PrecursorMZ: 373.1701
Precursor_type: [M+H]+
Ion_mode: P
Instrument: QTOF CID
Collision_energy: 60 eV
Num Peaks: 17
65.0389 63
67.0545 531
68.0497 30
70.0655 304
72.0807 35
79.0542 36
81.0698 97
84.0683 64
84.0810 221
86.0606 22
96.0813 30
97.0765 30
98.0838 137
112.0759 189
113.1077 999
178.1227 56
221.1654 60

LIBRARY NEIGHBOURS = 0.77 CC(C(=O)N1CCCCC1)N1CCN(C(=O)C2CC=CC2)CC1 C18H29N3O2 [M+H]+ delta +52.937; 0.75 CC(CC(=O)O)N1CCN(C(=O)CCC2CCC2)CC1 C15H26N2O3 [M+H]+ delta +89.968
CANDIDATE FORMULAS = C11H26ClFN8OS (+1.4 ppm), C19H24N4O2S (+2.2 ppm), C16H25F5N2S (-8.2 ppm), C15H28Cl2F2N4 (-8.3 ppm), C13H29FN4O3S2 (-9.9 ppm); 83 CHNOPSFCl formulas within 10 ppm
FORMULA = C19H24N4O2S
PRECURSOR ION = C19H25N4O2S+
RDBE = 10
GROUPS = amide, tertiary amine, piperazine, thiophene
SMILES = CC(c1nc(-c2cccs2)no1)N1CCN(C(=O)CC2C=CCC2)CC1
